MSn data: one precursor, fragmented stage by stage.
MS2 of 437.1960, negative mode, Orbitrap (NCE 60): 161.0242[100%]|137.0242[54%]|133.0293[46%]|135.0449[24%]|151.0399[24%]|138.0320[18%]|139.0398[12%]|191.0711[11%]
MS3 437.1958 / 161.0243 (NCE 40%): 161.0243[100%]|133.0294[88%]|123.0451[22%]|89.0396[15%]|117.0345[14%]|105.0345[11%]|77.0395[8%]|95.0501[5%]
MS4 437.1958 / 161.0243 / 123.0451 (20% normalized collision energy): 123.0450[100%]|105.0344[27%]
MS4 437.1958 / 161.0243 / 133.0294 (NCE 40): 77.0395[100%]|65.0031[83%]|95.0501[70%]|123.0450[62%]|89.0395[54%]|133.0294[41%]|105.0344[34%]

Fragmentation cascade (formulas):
C26H29O6-, minus C17H24O3 gives C9H5O3-, minus CO gives C8H5O2-
{"adduct": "[M-H]-", "formula": "C26H30O6", "class": "Flavonoids / Flavans", "smiles": "C=C(C)C(CC=C(C)C)Cc1c(O)cc(OC)c2c1OC(c1ccc(O)cc1O)CC2=O", "name": "Kurarinone"}
